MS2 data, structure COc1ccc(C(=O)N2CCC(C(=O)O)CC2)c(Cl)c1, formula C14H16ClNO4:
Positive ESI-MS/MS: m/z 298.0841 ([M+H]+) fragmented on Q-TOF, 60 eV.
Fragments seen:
strong (>30%): 77.0386 110.9997 125.9870 169.0057
medium (5-30%): 75.0229 97.9920 113.0154 141.0100
weak (<5%): 63.0226
